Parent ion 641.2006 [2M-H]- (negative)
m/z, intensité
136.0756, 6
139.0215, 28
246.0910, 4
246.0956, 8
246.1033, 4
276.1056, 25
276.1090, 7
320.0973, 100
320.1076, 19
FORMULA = C16H19NO4S
FRAGMENTS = 320.0973 C16H18NO4S-, 276.1056 C15H18NO2S-, 246.0956 C14H16NOS-, 139.0215 C7H7OS-, 136.0756 C8H10NO-
GROUPS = carboxylic acid; amide; pyrrolidine; thiophene
SMILES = O=C(O)C1C2CCCC2CN1C(=O)c1cc2c(s1)CCOC2
INSTRUMENT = Bruker timsTOF Pro 2
COLLISION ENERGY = stepped 20/40/60 eV
CCS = 240.6
